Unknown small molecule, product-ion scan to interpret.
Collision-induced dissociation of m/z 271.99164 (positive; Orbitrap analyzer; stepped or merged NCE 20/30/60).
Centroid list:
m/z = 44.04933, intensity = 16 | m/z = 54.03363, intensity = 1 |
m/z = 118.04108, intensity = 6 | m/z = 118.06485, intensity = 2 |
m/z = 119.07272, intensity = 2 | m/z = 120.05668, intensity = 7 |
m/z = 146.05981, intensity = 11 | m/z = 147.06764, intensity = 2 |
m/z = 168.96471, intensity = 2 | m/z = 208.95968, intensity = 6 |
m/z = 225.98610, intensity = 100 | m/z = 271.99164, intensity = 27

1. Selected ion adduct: [M+H]+
2. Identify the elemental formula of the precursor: C10H11BrNO3+
3. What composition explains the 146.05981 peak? C9H8NO+
4. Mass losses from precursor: CH2O2 (formic acid (or H2O + CO)) to 225.98610
5. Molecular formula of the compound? C10H10BrNO3
6. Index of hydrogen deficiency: 6
7. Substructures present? carboxylic acid, secondary amine, benzene ring, aryl bromide
8. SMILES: O=C(O)C1NCCOc2ccc(Br)cc21
